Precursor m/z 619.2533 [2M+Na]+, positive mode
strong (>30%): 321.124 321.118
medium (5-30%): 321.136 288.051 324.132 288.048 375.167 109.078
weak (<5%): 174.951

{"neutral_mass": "298.1317", "formula": "C17H18N2O3", "rdbe": "10", "smiles": "O=C(Nc1ccc(Oc2ccccc2)nc1)C1CCCOC1", "instrument": "Bruker timsTOF Pro 2", "collision_energy": "40 eV", "ccs": "239.0"}
